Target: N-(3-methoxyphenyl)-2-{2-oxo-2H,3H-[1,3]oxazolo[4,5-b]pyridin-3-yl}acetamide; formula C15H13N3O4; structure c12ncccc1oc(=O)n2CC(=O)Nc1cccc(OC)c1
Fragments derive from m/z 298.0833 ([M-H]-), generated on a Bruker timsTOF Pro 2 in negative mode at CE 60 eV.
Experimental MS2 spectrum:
91.0309 53
94.0299 221
107.0247 42
119.0253 999
121.0407 729
135.0204 766
146.0244 144
